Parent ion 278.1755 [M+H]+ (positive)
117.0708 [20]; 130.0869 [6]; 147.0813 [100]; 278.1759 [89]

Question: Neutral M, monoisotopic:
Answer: 277.1678
Question: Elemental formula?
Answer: C16H23NO3
Question: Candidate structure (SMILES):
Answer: c12cccc(CN3CC(CO)OCC3C)c1CCOC2
Question: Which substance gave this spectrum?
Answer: {4-[(3,4-dihydro-1H-2-benzopyran-5-yl)methyl]-5-methylmorpholin-2-yl}methanol
Question: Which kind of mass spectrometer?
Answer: Bruker timsTOF Pro 2
Question: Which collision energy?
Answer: 20 eV
Question: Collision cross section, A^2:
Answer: 165.3
